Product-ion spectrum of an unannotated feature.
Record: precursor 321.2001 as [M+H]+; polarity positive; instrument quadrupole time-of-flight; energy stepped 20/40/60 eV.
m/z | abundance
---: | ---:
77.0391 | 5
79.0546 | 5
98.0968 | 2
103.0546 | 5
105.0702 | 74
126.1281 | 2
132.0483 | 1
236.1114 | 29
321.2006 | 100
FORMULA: C18H28N2OS
GROUPS: amide, tertiary amine, thioether, benzene ring, piperidine
SMILES: Cc1ccc(CSCC(=O)NCCCN2CCCCC2)cc1
